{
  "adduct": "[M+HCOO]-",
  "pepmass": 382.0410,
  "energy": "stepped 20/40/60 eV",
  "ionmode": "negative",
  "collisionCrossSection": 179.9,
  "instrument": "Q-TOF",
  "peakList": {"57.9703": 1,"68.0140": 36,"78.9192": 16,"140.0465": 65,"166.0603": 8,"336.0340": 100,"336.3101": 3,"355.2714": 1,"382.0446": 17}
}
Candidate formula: C14H16BrN3O2
Which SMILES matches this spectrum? CC(Cc1ccc(Br)cc1)NC(=O)NCc1ccon1
